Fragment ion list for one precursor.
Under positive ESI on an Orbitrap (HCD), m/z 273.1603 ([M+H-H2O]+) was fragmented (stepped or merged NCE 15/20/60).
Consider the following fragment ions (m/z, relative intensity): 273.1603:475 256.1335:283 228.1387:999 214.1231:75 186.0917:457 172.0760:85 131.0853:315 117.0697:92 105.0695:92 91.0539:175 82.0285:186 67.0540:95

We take [M+H-H2O]+, so the intact neutral weighs 273.1603 + 17.0033 = 290.1636 Da.
How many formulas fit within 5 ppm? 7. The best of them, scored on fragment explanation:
C9H22N8OS -0.5 ppm, 26%
C16H22N2O3 +1.9 ppm, 100%
C13H23FN2O4 -2.1 ppm, 67%
C14H27O4P -3.8 ppm, 13%
C11H23ClN6O +4.8 ppm, 44%
C16H22N2O3 accounts for the largest share of fragment intensity and is selected (+1.9 ppm, RDBE 7).
Fragment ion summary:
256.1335 C16H18NO2+, loss of ammonia (H3N)
228.1387 C15H18NO+, loss of formamide (or NH3 + CO) (CH3NO)
186.0917 C12H12NO+, loss of C4H9NO
117.0697 C9H9+, loss of C7H12N2O2
91.0539 C7H7+, loss of C9H14N2O2
82.0285 C4H4NO+, loss of C12H17NO
67.0540 C5H7+, loss of C11H14N2O2
Substructure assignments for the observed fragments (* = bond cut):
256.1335 *C(=O)C(C)(C)C(*)C(C)=CC=CC=CCc1cnco1
228.1387 *C(C(C)=CC=CC=CCc1cnco1)C(*)(C)C
186.0917 *C(*)C(C)=CC=CC=CCc1cnco1
91.0539 *C=CC=CC=C(*)C
Conclusion: Phthoxazolin, C16H22N2O3, CC(=CC=CC=CCc1cnco1)C(O)C(C)(C)C(N)=O.
